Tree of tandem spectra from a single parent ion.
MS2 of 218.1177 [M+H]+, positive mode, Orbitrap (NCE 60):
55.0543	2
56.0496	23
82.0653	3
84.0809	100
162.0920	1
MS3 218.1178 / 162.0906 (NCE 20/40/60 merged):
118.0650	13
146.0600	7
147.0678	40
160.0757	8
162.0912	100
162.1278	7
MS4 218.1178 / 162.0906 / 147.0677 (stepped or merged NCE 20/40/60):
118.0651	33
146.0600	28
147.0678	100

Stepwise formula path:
C13H16NO2+, minus C3H4O gives C10H12NO+, minus CH3 gives C9H9NO+
Formula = C13H15NO2
Np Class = Alkaloids > Lysine alkaloids > Quinolizidine alkaloids
Smiles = O=C1C=C2C=CC3CC2(O1)C1CCCCN31
Name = Securinine
Reported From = Flueggea suffruticosa, Flueggea virosa, Margaritaria indica, Margaritaria discoidea
